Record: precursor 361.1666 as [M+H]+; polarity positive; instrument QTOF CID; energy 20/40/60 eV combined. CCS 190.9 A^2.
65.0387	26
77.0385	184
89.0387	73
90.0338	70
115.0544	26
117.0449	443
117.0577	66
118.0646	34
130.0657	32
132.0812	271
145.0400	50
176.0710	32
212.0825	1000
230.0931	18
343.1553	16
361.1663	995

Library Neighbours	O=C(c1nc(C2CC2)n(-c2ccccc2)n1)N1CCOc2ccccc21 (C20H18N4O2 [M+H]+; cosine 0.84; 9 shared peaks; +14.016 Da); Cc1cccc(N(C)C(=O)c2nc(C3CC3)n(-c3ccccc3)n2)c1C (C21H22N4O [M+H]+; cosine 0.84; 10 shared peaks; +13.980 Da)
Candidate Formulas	C21H20N4O2 (+1.9 ppm), C13H30ClN2O5P (+3.4 ppm), C11H26F2N6OS2 (+4.3 ppm), C15H22F2N4O4 (-4.4 ppm), C16H26FN2O4P (-5.8 ppm); 78 CHNOPSFCl formulas within 10 ppm
Formula	C21H20N4O2
Fragments	212.0825 C12H10N3O+, 132.0812 C9H10N+, 90.0338 C6H4N+, 89.0387 C7H5+, 77.0385 C6H5+
Smiles	c1(C(=O)N2CC(CO)c3ccccc32)nc(C2CC2)n(-c2ccccc2)n1
